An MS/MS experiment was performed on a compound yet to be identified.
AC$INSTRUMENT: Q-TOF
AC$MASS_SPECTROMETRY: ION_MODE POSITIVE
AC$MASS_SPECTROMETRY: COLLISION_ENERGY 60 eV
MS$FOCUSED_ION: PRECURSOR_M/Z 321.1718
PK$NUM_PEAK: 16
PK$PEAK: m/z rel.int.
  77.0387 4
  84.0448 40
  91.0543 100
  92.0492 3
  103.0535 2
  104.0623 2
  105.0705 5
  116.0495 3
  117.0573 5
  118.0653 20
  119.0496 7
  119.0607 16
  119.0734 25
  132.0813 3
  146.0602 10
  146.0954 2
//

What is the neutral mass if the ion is [M+H]+? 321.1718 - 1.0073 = 320.1645 Da.
Within 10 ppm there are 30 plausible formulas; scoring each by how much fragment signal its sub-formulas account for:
C16H21FN4O2 -1.0 ppm, 98%
C19H20N4O +2.5 ppm, 98%
C17H25N2O2P -2.6 ppm, 98%
C18H25ClN2O -3.2 ppm, 98%
Fragment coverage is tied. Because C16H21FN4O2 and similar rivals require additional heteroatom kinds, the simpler C19H20N4O is chosen (+2.5 ppm; RDBE 12).
Assigned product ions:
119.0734 C8H9N+, loss of C11H12N3O
119.0607 C7H7N2+, loss of C12H14N2O
118.0653 C8H8N+, loss of C11H13N3O
91.0543 C7H7+, loss of C12H14N4O; benzyl/tropylium
84.0448 C4H6NO+, loss of C15H15N3
Record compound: N-({4-[(1H-1,3-benzodiazol-1-yl)methyl]phenyl}methyl)azetidine-1-carboxamide [C19H20N4O] O=C(NCc1ccc(Cn2cnc3ccccc32)cc1)N1CCC1
